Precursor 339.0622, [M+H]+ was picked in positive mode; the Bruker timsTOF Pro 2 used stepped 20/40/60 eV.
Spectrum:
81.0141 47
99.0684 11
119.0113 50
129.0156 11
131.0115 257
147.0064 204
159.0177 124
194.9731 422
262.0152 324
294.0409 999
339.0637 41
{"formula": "C12H13F3N2O4S", "smiles": "COC1CC(C(N)=O)N(S(=O)(=O)c2ccc(F)c(F)c2F)C1"}
